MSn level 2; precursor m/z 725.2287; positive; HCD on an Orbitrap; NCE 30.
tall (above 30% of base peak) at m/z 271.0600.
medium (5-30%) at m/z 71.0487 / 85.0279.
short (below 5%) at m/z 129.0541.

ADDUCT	[M+H]+
FORMULA	C33H40O18
SMILES	Oc1ccc(-c2cc(=O)c3c(O)cc(OC4OC(COC5OC(C)C(O)C(O)C5O)C(O)C(O)C4OC4OC(C)C(O)C(O)C4O)cc3o2)cc1
NAME	Ligustroflavone
